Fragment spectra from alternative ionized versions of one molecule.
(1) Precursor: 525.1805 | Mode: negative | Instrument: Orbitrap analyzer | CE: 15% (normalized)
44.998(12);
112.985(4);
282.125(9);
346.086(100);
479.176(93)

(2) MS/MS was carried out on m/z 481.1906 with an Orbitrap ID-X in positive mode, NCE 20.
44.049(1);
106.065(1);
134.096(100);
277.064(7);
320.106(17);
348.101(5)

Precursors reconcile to 480.1823 from 525.1805 as [M+HCOO]-; 480.1833 from 481.1906 as [M+H]+.
formula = C25H28N4O4S
fragments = from the [M+HCOO]- precursor, 479.176 C25H27N4O4S-; 346.086 C16H16N3O4S-
name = 1-(4-CYANOBENZENESULFONYL)-N-[1-OXO-1-(1,2,3,4-TETRAHYDROQUINOLIN-1-YL)PROPAN-2-YL]PIPERIDINE-4-CARBOXAMIDE
smiles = CC(NC(=O)C1CCN(S(=O)(=O)c2ccc(C#N)cc2)CC1)C(=O)N1CCCc2ccccc21
